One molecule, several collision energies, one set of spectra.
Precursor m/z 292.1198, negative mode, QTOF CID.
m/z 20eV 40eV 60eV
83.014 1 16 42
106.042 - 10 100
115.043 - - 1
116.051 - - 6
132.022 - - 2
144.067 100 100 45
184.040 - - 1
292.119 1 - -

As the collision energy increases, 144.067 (C6H10NO3-) gives way to 106.042 (C7H6O-) as the dominant ion.
Ion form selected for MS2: [M-H]-
Major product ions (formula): 144.067 C6H10NO3-, 106.042 C7H6O-, 83.014 C4H3O2-
Elemental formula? C15H19NO5
Canonical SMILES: COc1ccccc1CC(=O)N1CCOCC1CC(=O)O
